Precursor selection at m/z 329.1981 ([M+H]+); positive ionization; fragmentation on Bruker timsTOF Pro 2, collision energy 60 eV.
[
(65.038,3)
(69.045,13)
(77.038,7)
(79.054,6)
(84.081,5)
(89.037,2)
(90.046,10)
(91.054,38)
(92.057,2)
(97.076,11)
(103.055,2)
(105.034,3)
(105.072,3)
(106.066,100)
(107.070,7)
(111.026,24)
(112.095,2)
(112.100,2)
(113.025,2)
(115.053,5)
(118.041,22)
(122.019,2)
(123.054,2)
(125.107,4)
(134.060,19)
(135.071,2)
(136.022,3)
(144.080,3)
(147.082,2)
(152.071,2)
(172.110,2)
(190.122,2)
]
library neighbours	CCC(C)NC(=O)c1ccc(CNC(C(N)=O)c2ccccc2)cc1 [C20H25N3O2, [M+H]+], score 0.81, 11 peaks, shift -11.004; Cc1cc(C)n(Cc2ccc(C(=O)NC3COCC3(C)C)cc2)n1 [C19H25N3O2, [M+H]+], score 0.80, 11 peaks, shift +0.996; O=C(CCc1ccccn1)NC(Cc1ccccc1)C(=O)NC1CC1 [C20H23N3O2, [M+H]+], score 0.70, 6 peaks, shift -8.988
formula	C18H24N4O2
fragments	134.060 C8H8NO+; 118.041 C6H4N3+; 106.066 C7H8N+; 97.076 C5H9N2+; 91.054 C7H7+; 90.046 C7H6+; 77.038 C6H5+; 69.045 C3H5N2+
smiles	CCC(C)NC(=O)c1ccc(CNC(=O)CCn2cccn2)cc1
name	N-(butan-2-yl)-4-{[3-(1H-pyrazol-1-yl)propanamido]methyl}benzamide
